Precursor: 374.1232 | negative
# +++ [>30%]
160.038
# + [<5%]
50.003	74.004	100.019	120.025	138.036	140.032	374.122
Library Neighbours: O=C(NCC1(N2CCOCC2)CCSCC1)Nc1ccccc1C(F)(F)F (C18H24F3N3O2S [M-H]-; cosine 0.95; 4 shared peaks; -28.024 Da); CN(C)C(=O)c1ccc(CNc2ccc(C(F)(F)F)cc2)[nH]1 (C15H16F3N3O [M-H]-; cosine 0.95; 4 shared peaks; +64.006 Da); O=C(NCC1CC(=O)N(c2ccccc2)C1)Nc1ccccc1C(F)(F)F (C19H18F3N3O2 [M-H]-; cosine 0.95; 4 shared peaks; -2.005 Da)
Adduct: [M-H]-
Candidate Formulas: C18H16F3N5O (-0.6 ppm), C13H25ClF2N3O3P (+3.9 ppm), C15H25N3O4S2 (+4.9 ppm); 48 CHNOPSFCl formulas within 5 ppm
Formula: C18H16F3N5O
Fragments: 160.038 C7H5F3N-, 120.025 C7H3FN-, 100.019 C7H2N-
Smiles: Cn1nc(-c2cccnc2)cc1CNC(=O)Nc1ccc(C(F)(F)F)cc1
Instrument: Orbitrap ID-X, MSn scans merged into one pseudo-MS2
Collision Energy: NCE 20/30/40/60 merged
